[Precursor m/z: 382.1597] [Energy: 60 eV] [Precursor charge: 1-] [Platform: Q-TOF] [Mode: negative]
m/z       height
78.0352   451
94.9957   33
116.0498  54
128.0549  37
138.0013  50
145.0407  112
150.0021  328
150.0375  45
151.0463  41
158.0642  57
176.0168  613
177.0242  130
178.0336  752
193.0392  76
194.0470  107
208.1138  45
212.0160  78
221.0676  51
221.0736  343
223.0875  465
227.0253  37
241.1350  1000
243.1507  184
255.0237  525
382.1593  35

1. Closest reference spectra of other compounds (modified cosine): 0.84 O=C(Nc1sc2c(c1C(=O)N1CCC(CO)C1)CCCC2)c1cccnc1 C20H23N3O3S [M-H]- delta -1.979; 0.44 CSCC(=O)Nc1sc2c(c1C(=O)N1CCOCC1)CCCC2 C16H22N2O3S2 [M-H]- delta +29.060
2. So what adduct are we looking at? [M-H]-
3. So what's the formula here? C21H25N3O2S
4. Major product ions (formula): 255.0237 C13H7N2O2S-; 178.0336 C9H8NOS-; 177.0242 C9H7NOS-; 176.0168 C9H6NOS-; 78.0352 C5H4N-
5. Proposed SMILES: CCC1CCN(C(=O)c2c(NC(=O)c3cccnc3)sc3c2CCCC3)C1
